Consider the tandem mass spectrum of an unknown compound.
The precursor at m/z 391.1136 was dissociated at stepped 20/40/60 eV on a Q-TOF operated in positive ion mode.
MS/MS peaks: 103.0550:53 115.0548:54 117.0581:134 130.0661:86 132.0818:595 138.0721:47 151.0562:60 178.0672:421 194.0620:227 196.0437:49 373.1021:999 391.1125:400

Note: [M+H]+ assumed; M = 391.1136 - 1.0073 = 390.1063 Da.
173 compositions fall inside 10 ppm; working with C19H19FN2O4S (+3.5 ppm; RDBE 11).
Reading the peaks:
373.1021 C19H18FN2O3S+, loss of water (H2O)
194.0620 C10H9FNO2+, loss of C9H11NO2S
178.0672 C10H9FNO+, loss of C9H11NO3S
151.0562 C9H8FO+, loss of C10H12N2O3S
138.0721 C8H9FN+, loss of C11H11NO4S
115.0548 C9H7+, loss of C10H13FN2O4S
Assign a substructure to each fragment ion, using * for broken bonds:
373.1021 *C(=O)c1cc(F)cc2c1CN(S(=O)(=O)N1CCc3ccccc3C1)CC2
194.0620 *N1CCc2cc(F)cc(C(=O)O)c2C1
178.0672 *C(=O)c1cc(F)cc2c1CN(*)CC2
115.0548 *CCc1ccccc1C*
Output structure O=C(O)c1cc(F)cc2c1CN(S(=O)(=O)N1CCc3ccccc3C1)CC2, formula C19H19FN2O4S.
